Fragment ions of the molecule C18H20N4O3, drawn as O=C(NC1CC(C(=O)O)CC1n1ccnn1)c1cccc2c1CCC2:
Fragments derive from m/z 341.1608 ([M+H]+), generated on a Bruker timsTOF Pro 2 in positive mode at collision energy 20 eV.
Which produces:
# ABUNDANT (over 30%)
145.065 [C10H9O+]
# LESS ABUNDANT (5 to 30%)
341.161 [C18H21N4O3+] 313.156 179.093 [C8H11N4O+]
# LOW ABUNDANCE (up to 5%)
117.070 [C9H9+]
